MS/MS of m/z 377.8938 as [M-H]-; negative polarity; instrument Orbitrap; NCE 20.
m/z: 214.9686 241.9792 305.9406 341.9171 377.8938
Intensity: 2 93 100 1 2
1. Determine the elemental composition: C8H8Cl3N3O4S2
2. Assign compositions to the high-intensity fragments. 305.9406 C8H5ClN3O4S2-, 241.9792 C8H5ClN3O2S-
3. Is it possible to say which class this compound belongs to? Thiadiazines / Benzothiadiazines
4. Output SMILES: NS(=O)(=O)c1cc2c(cc1Cl)NC(C(Cl)Cl)NS2(=O)=O
